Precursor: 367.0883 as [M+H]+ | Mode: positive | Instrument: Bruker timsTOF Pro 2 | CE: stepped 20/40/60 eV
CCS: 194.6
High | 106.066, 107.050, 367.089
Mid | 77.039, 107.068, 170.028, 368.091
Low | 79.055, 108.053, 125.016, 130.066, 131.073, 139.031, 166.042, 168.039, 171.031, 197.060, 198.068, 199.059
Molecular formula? C17H19ClN2O3S
Assigned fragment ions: 170.028 C7H8NO2S+, 107.050 C7H7O+, 106.066 C7H8N+
Write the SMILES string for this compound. NS(=O)(=O)c1ccc(CN2CCOC(c3ccc(Cl)cc3)C2)cc1
So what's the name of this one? 4-{[(2S)-2-(4-chlorophenyl)morpholin-4-yl]methyl}benzene-1-sulfonamide
